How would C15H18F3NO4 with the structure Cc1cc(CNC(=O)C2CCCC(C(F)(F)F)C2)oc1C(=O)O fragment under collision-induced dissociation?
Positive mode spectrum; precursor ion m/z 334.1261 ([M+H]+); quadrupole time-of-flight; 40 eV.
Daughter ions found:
83.050   147, 85.045   43, 91.054   23, 93.034   106, 95.049   28, 109.045   44, 110.061   125, 111.045   265, 111.061   239, 113.040   64, 131.067   588, 138.056   33, 139.040   999, 141.035   290, 151.073   161, 316.117   67.
